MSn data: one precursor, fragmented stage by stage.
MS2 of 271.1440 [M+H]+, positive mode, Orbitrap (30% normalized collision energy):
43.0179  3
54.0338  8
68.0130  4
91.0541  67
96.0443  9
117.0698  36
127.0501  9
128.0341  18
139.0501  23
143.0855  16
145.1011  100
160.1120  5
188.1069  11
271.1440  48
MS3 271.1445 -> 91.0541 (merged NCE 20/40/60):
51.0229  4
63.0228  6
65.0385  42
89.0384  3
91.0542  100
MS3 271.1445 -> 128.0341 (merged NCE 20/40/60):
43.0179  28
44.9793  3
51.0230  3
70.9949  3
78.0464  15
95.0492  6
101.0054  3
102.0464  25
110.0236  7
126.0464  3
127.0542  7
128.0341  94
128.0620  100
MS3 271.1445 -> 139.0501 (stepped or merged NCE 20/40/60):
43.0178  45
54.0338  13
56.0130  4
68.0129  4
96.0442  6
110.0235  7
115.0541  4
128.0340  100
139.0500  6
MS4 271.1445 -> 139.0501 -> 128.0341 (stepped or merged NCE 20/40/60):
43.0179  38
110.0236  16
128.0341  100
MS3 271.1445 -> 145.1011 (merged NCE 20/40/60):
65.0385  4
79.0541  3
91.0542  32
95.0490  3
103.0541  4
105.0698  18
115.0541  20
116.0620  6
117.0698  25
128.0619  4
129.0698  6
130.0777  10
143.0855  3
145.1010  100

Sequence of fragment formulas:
C16H19N2O2+ -(C9H12N2O2)-> C7H7+
C16H19N2O2+ -(C10H12)-> C6H7N2O2+
C16H19N2O2+ -(C5H6N2O2)-> C11H13+
1. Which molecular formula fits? C16H18N2O2
2. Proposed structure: N1(C(=O)c2cc(C)on2)CCC(Cc2ccccc2)C1
